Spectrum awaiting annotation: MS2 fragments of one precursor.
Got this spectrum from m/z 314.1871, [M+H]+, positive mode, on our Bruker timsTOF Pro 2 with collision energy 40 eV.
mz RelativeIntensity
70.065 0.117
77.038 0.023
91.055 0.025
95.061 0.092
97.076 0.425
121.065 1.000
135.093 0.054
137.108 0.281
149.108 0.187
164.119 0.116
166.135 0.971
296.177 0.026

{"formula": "C18H23N3O2", "smiles": "COc1ccc(CC(=O)N2CCCC(c3cc(C)[nH]n3)C2)cc1"}
